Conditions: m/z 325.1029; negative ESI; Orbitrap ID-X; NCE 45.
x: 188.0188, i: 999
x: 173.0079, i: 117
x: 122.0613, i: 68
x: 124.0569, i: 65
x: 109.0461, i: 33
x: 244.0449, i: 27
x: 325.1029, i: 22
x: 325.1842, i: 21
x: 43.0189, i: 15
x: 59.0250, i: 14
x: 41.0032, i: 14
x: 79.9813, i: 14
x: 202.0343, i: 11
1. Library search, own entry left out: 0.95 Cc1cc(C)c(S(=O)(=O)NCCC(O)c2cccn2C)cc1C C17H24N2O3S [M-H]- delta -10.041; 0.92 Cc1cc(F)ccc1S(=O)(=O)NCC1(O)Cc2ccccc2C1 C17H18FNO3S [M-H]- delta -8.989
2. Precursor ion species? [M-H]-
3. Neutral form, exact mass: 326.1100
4. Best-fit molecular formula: C15H19FN2O3S
5. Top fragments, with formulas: 188.0188 C7H7FNO2S-; 173.0079 C7H6FO2S-; 122.0613 C7H8NO-
6. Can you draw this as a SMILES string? Cc1cc(S(=O)(=O)NCCC(O)c2cccn2C)ccc1F
